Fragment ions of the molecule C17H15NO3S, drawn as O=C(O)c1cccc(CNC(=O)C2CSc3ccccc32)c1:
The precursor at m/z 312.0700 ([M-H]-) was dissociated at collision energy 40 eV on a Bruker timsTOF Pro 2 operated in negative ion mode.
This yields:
|m/e|Height [%]|Annotation|
|:---|:---|:---|
|131.037|9|C8H5NO-|
|132.045|4|C8H6NO-|
|133.011|9|C8H5S-|
|135.027|100|C8H7S-|
|222.092|4|C15H12NO-|
|224.067|6||
|225.074|6||
Ion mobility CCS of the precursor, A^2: 176.3
